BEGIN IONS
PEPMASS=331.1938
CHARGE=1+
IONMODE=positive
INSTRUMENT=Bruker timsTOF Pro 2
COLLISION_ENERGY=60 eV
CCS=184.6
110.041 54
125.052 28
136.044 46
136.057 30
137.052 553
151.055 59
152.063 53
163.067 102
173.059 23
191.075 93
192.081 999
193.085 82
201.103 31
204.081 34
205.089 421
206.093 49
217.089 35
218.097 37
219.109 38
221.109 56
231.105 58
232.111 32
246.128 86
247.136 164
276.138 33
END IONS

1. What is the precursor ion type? [M+H]+
2. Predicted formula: C18H23FN4O
3. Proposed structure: CC(C)CC(=O)Nc1cc(-c2nnc3n2CCCCC3)ccc1F
4. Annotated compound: N-(2-fluoro-5-{5H,6H,7H,8H,9H-[1,2,4]triazolo[4,3-a]azepin-3-yl}phenyl)-3-methylbutanamide
